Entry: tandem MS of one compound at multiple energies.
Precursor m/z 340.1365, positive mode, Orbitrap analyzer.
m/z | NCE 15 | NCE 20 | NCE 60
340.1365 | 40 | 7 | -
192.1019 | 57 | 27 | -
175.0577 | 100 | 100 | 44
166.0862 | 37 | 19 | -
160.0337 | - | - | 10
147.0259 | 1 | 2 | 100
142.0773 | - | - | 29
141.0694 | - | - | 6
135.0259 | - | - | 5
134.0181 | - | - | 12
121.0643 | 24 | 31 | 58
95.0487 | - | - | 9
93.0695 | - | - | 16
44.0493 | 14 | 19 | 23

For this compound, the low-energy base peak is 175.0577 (C11H11S+) and the high-energy base peak is 147.0259 (C9H7S+).
What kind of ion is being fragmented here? [M+H]+. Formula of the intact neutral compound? C20H21NO2S. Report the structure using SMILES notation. CC(Cc1csc2ccccc12)NC(=O)C(C)Oc1ccccc1.
